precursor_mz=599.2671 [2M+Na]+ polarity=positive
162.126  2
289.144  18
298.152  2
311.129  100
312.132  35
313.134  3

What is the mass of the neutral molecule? 288.1386
Deduce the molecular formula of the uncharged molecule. C15H17FN4O
What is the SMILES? N#Cc1c(F)cccc1N1CCCC(N2CCNC2=O)C1
MS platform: Bruker timsTOF Pro 2
Energy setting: 40 eV
CCS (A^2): 230.9
